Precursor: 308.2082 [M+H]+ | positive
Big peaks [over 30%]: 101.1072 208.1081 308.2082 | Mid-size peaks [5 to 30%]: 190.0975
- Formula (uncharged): C15H25N5O2
- Main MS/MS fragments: 208.1081 C10H14N3O2+; 190.0975 C10H12N3O+; 101.1072 C5H13N2+
- Inferred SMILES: O=C(NCC(C)(C)N1CCN(C)CC1)c1ccnc(OC)n1
- Which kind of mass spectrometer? Orbitrap ID-X
- Which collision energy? NCE 20%
